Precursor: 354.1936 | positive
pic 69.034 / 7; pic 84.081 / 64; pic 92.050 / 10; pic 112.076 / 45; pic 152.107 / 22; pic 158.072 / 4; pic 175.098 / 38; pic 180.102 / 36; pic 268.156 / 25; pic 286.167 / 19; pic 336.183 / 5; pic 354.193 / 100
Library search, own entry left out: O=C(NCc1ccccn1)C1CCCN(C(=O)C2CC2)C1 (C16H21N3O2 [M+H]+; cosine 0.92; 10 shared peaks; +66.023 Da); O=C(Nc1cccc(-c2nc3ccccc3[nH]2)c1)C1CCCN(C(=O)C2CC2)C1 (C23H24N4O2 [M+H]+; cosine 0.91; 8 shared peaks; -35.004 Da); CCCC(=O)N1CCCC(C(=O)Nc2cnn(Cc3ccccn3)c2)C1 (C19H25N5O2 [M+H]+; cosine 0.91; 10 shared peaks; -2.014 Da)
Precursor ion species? [M+H]+
Neutral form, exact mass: 353.1852
Which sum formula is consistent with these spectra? C19H23N5O2
Identify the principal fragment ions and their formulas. 286.167 C15H20N5O+, 268.156 C15H18N5+, 180.102 C10H14NO2+, 175.098 C9H11N4+, 152.107 C9H14NO+, 112.076 C6H10NO+, 92.050 C6H6N+, 84.081 C5H10N+
Putative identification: 1-cyclopropanecarbonyl-N-{1-[(pyridin-2-yl)methyl]-1H-pyrazol-4-yl}piperidine-3-carboxamide
Annotated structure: O=C(Nc1cnn(Cc2ccccn2)c1)C1CCCN(C(=O)C2CC2)C1
Which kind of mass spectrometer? Bruker timsTOF Pro 2
Energy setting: stepped 20/40/60 eV
CCS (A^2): 188.1
